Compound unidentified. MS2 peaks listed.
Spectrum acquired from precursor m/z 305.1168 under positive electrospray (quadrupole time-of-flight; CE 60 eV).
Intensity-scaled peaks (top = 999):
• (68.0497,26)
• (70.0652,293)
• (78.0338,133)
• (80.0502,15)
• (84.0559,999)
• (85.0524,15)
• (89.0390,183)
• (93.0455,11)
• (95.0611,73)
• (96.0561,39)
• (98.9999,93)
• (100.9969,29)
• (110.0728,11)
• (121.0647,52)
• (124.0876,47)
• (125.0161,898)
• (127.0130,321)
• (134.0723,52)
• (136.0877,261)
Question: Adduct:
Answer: [M+H]+
Question: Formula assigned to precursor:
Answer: C15H18ClN4O+
Question: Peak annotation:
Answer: 136.0877 C7H10N3+; 125.0161 C7H6Cl+; 89.0390 C7H5+; 84.0559 C3H6N3+; 70.0652 C4H8N+
Question: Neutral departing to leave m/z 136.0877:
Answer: C8H8ClNO
Question: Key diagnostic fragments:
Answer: 125.0161 = chlorobenzyl, 70.0652 = pyrrolinium (proline/pyrrolidine immonium)
Question: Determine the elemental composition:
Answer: C15H17ClN4O
Question: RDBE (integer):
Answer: 9
Question: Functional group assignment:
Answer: amide; benzene ring; pyrrolidine; aryl chloride
Question: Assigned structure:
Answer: N1(C(=O)Cc2ccc(Cl)cc2)CCCC1c1n[nH]c(C)n1
